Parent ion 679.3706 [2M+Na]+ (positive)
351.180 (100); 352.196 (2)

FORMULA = C18H24N4O2
FRAGMENTS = 351.180 C18H24N4NaO2+
INSTRUMENT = Bruker timsTOF Pro 2
COLLISION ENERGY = stepped 20/40/60 eV
CCS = 247.9
